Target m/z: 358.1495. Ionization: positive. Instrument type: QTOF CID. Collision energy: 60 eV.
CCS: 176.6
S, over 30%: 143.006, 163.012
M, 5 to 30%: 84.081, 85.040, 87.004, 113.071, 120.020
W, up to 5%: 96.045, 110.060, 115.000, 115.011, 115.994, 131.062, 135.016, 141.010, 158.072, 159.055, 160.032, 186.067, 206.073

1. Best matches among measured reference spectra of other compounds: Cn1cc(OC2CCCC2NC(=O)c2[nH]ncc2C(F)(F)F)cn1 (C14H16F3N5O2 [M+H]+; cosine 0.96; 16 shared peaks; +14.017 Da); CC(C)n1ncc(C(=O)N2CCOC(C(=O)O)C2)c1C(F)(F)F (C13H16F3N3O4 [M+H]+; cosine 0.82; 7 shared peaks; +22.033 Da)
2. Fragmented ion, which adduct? [M+H]+
3. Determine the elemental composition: C15H18F3N5O2
4. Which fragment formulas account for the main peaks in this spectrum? 163.012 C5H2F3N2O+; 120.020 C5H2N3O+; 113.071 C5H9N2O+; 85.040 C3H5N2O+; 84.081 C5H10N+
5. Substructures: amide; pyrazole; trifluoromethyl
6. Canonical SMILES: c1c(OC2CCCC2NC(=O)c2[nH]ncc2C(F)(F)F)cnn1CC
